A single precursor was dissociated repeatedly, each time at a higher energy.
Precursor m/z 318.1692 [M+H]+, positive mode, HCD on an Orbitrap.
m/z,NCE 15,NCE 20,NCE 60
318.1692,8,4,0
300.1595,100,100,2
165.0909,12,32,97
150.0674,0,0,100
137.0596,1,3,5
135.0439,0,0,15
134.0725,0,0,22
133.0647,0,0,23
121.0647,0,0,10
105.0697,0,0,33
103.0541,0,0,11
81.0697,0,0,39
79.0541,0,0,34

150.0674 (C9H10O2+) becomes the base peak at high energy, while 300.1595 (C18H22NO3+) holds that role at low energy.
1. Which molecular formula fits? C18H23NO4
2. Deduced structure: COc1ccc(CCN2C(=O)C3=C(CCCC3)C2O)cc1OC
3. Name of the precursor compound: 2-[2-(3,4-dimethoxyphenyl)ethyl]-3-hydroxy-2,3,4,5,6,7-hexahydro-1H-isoindol-1-one
